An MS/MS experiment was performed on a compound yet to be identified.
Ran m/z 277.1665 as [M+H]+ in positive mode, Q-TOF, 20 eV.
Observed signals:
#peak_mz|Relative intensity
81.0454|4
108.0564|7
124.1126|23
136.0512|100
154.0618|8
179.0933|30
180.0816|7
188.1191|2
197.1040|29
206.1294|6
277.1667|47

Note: [M+H]+ assumed; M = 277.1665 - 1.0073 = 276.1592 Da.
At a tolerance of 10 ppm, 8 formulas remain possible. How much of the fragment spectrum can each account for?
C11H21FN4O3 -2.0 ppm, 13%
C14H20N4O2 +2.2 ppm, 97%
C14H28OS2 +3.9 ppm, 27%
C9H21ClN8 +5.3 ppm, 13%
Unlike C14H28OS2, C14H20N4O2 can explain m/z 136.0512, namely as C6H6N3O+.
The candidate C14H20N4O2 wins on explained fragment intensity; error +2.2 ppm, RDBE 7.
Top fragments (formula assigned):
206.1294 C11H16N3O+, loss of C3H5NO
197.1040 C8H13N4O2+, loss of C6H8
179.0933 C8H11N4O+, loss of C6H10O
136.0512 C6H6N3O+, loss of C8H15NO
124.1126 C8H14N+, loss of C6H7N3O2
108.0564 C5H6N3+, loss of C9H15NO2
81.0454 C4H5N2+, loss of C10H16N2O2
Each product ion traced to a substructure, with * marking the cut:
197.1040 *OCCN(*)C(=O)c1cnc(NC)cn1
136.0512 *C(=O)c1cnc(NC)cn1
108.0564 *c1cnc(NC)cn1
81.0454 *c1cnc(*)cn1
The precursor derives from N-methyl-5-{6-oxa-9-azaspiro[4.5]decane-9-carbonyl}pyrazin-2-amine (C14H20N4O2), SMILES CNc1cnc(C(=O)N2CCOC3(CCCC3)C2)cn1.
